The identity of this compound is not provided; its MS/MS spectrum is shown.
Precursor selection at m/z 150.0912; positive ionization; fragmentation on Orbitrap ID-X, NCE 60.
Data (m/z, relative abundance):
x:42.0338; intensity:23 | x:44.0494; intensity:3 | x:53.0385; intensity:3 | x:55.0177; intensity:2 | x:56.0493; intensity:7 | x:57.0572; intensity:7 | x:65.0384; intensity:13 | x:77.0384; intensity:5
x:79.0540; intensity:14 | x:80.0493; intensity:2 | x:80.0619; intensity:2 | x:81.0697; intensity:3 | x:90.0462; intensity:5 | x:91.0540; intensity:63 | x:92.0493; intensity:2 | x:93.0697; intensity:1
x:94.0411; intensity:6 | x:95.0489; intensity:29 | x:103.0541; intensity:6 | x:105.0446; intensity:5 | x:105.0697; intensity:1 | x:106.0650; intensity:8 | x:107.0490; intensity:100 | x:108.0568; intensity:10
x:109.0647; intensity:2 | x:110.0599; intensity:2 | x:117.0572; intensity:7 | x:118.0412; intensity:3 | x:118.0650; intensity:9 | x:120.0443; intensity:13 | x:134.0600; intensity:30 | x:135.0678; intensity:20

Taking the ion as [M+H-H2O]+, the neutral mass is 150.0912 + 17.0033 = 167.0945 Da.
Mass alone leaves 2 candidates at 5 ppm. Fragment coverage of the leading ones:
C9H13NO2 -0.8 ppm, 99%
Formula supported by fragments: C9H13NO2, -0.8 ppm, RDBE 4.
Observed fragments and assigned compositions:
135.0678 C8H9NO+, loss of a methyl radical (CH3)
134.0600 C8H8NO+, loss of CH4
107.0490 C7H7O+, loss of C2H5N
95.0489 C6H7O+, loss of C3H5N
91.0540 C7H7+, loss of C2H5NO; benzyl/tropylium
79.0540 C6H7+, loss of C3H5NO
42.0338 C2H4N+, loss of C7H8O
The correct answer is (-)-Synephrine, C9H13NO2, SMILES CNCC(O)c1ccc(O)cc1.
FYI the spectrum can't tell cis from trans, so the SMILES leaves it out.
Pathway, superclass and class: Alkaloids / Tyrosine alkaloids
